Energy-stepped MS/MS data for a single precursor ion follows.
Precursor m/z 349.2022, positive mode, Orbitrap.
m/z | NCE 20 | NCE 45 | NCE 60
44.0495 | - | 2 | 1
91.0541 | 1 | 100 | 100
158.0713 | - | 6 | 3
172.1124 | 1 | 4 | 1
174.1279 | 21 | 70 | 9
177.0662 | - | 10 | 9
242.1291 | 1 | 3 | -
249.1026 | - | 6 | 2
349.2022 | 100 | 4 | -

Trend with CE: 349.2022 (C21H25N4O+) dominant early, 91.0541 (C7H7+) dominant late.
{"adduct": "[M+H]+", "fragments": "174.1279 C12H16N+, 91.0541 C7H7+", "formula": "C21H24N4O", "smiles": "Cc1ccn2cc(C(=O)NC3CCN(Cc4ccccc4)CC3)nc2c1"}
